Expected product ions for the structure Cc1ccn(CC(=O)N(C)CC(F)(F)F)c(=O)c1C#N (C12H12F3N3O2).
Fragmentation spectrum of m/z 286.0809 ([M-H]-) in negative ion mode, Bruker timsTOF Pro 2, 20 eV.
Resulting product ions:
x 286.081; height 100; id C12H11F3N3O2-
x 266.075; height 26; id C12H10F2N3O2-
x 246.069; height 4; id C12H9FN3O2-
x 198.066; height 3
x 173.037; height 81; id C9H5N2O2-
x 145.041; height 54
x 132.033; height 23; id C7H4N2O-
CCS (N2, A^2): 158.1
